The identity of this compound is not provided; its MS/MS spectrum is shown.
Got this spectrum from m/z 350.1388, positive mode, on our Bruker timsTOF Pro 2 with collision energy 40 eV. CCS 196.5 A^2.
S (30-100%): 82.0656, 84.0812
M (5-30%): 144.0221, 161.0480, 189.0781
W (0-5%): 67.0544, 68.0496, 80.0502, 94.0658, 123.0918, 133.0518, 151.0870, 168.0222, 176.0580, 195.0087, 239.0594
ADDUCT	[M+H]+
NEUTRAL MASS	349.1306
PRECURSOR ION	C16H21ClN5O2+
FRAGMENTS	168.0222 C8H7ClNO+; 144.0221 C6H7ClNO+; 84.0812 C5H10N+; 82.0656 C5H8N+; 67.0544 C5H7+
DIAGNOSTIC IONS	84.0812 = tetrahydropyridinium (piperidine type)
FORMULA	C16H20ClN5O2
RDBE	9
GROUPS	amide, secondary amine, benzene ring, piperidine, aryl chloride
SMILES	CCOc1c(Cl)cccc1NC(=O)c1cn(C2CCNCC2)nn1
NAME	N-(3-chloro-2-ethoxyphenyl)-1-(piperidin-4-yl)-1H-1,2,3-triazole-4-carboxamide
